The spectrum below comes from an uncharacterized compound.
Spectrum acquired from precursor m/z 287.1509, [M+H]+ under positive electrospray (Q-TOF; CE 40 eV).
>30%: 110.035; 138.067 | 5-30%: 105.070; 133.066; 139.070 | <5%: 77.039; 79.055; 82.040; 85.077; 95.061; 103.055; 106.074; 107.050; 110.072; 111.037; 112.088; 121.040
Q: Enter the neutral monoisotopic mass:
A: 286.1430
Q: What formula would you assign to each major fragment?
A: 138.067 C6H8N3O+; 110.035 C4H4N3O+; 105.070 C8H9+
Q: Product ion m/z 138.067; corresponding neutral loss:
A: C9H11NO
Q: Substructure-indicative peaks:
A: 77.039 = phenyl
Q: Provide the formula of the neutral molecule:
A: C15H18N4O2
Q: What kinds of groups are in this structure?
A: urea, benzene ring, pyrazole
Q: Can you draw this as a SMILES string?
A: CCn1cc(NC(=O)NC2COc3ccccc3C2)cn1
